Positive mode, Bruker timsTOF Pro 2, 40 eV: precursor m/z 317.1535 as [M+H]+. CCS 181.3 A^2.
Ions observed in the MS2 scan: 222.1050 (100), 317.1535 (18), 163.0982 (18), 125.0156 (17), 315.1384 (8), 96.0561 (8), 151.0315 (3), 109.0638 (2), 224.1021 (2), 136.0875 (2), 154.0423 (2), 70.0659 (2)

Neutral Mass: 316.1455
Precursor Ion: C17H22ClN4+
Fragments: 222.1050 C13H17ClN+; 163.0982 C8H11N4+; 125.0156 C7H6Cl+; 96.0561 C4H6N3+
Diagnostic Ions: 125.0156 = chlorobenzyl
Formula: C17H21ClN4
Rdbe: 9
Groups: tertiary amine, aniline nitrogen, benzene ring, piperidine, pyrimidine, aryl chloride
Smiles: CC1(c2cccc(Cl)c2)CCN(Cc2nccc(N)n2)CC1
